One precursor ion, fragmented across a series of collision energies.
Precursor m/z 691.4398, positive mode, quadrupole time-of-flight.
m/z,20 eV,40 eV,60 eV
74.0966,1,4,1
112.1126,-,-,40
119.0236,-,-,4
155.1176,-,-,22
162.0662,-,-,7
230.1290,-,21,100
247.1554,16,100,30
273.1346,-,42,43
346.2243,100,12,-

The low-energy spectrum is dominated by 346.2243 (C18H28N5O2+), the high-energy spectrum by 230.1290 (C13H16N3O+).
1. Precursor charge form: [2M+H]+
2. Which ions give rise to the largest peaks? 346.2243 C18H28N5O2+; 273.1346 C14H17N4O2+; 247.1554 C13H19N4O+; 230.1290 C13H16N3O+; 155.1176 C8H15N2O+; 112.1126 C7H14N+
3. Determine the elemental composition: C18H27N5O2
4. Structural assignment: CC(NC(=O)NC(C)(C)C)C1CCCN(C(=O)c2c[nH]c(C#N)c2)C1
